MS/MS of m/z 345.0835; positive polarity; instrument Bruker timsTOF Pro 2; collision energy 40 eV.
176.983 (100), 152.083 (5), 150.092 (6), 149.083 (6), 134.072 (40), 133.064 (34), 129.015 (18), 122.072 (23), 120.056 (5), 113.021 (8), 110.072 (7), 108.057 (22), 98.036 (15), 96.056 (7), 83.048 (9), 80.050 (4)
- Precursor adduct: [M+H]+
- Formula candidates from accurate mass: C10H15F3N4O4S (-1.1 ppm), C13H14F2N4O3S (+2.2 ppm), C24H9FN2 (+3.6 ppm), C17H17N2O2PS (+4.0 ppm), C12H19Cl2F5O (+8.5 ppm); 111 CHNOPSFCl formulas within 10 ppm
- Formula: C13H14F2N4O3S
- What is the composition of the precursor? C13H15F2N4O3S+
- Translate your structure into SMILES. O=S(=O)(NCC1CCC(c2ncn[nH]2)O1)c1ccc(F)cc1F
